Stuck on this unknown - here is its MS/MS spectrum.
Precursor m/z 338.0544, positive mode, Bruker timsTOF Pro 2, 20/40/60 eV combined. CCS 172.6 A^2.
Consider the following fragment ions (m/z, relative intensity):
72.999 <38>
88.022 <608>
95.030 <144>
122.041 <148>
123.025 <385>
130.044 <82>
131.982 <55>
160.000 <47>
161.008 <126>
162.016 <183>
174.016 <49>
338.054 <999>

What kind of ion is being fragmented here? [M+H]+. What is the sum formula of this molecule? C13H12FN5OS2. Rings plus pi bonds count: 10. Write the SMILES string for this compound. CN(C)c1nnc(SCc2noc(-c3ccc(F)cc3)n2)s1.
